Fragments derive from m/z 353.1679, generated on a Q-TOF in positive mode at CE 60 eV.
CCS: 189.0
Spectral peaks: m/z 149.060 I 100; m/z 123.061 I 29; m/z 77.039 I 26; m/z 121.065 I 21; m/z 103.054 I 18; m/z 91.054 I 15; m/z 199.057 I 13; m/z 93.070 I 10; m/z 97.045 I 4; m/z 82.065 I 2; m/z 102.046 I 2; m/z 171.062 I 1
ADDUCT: [M+H]+
FORMULA: C18H22F2N2O3
SMILES: Cc1cc(C(=O)NC2CCC(=O)NC23CCC3)cc(C)c1OC(F)F
